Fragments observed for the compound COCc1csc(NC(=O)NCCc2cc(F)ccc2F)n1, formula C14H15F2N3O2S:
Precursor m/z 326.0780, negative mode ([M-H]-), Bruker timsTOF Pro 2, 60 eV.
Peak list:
abundant: 83.992 95.025 111.003. less abundant: 95.029 97.996. low abundance: 77.014 81.975 112.999 113.018 128.003.
CCS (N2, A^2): 177.1
